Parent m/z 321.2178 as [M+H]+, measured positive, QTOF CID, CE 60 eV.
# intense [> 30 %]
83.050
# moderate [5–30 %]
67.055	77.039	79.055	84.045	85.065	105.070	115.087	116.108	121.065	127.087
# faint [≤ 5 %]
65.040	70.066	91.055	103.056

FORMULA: C18H28N2O3
SMILES: Cc1cccc(C)c1OCC(C)NC(=O)N(C)C1CCOCC1
